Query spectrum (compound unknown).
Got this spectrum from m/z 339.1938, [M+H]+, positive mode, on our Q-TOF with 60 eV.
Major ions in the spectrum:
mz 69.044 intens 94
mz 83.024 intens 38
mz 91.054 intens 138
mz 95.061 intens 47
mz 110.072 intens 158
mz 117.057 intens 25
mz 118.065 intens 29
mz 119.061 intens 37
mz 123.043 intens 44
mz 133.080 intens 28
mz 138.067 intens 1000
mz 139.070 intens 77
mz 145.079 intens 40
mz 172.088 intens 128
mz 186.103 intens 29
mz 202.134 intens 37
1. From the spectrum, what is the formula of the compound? C18H22N6O
2. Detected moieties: amide, benzene ring, pyrazole
3. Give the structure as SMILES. Cc1cc(NC(=O)c2nc(C)n(-c3ccccc3C(C)C)n2)n(C)n1
